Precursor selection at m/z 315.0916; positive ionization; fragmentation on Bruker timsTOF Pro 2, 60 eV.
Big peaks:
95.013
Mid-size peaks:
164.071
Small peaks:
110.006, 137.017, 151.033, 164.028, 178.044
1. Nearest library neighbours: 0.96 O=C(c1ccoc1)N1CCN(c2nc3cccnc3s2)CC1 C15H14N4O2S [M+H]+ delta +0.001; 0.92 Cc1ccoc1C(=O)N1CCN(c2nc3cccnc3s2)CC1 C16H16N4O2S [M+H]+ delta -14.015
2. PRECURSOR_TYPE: [M+H]+
3. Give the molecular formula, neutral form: C15H14N4O2S
4. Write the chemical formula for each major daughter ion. 164.071 C9H10NO2+, 95.013 C5H3O2+
5. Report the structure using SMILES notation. O=C(c1ccco1)N1CCN(c2nc3cccnc3s2)CC1
6. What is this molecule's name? 1-(furan-2-carbonyl)-4-{[1,3]thiazolo[5,4-b]pyridin-2-yl}piperazine
